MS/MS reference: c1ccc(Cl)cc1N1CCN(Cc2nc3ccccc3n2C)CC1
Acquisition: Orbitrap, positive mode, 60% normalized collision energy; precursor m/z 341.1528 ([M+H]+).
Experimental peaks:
strong (>30%): 145.0758 [C9H9N2+] 70.0649 [C4H8N+] 166.0417 [C9H9ClN+]
medium (5-30%): 138.0104 [C7H5ClN+] 194.0605 [C10H11ClN2+] 209.0841 [C11H14ClN2+] 42.0338 [C2H4N+]
weak (<5%): 133.0759 [C8H9N2+]
